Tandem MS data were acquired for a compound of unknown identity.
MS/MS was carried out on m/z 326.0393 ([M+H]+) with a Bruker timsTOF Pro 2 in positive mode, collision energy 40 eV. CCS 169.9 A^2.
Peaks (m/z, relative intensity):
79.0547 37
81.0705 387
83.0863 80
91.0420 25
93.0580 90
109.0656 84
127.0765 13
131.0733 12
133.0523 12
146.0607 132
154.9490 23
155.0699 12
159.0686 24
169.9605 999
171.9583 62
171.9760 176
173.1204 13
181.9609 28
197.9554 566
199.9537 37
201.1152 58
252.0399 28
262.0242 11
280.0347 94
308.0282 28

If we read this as [M+H]+, the neutral should be 326.0393 - 1.0073 = 325.0320 Da.
The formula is C14H16BrNO3 (+2.1 ppm, RDBE 7).
Main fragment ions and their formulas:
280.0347 C13H15BrNO+, loss of formic acid (or H2O + CO) (CH2O2)
197.9554 C7H5BrNO+, loss of C7H12O2
171.9760 C6H7BrN+, loss of C8H10O3
169.9605 C6H5BrN+, loss of C8H12O3
146.0607 C9H8NO+, loss of C5H9BrO2
109.0656 C7H9O+, loss of C7H8BrNO2
93.0580 C6H7N+, loss of C8H10BrO3
83.0863 C6H11+, loss of C8H6BrNO3
81.0705 C6H9+, loss of C8H8BrNO3
Observed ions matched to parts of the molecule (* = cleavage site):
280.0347 *C1CCCCC1C(=O)Nc1ccc(Br)cc1
197.9554 *C(=O)Nc1ccc(Br)cc1
171.9760 *Nc1ccc(Br)cc1
169.9605 *Nc1ccc(Br)cc1
The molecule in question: 2-[(4-bromophenyl)carbamoyl]cyclohexane-1-carboxylic acid (C14H16BrNO3), SMILES O=C(O)C1CCCCC1C(=O)Nc1ccc(Br)cc1.
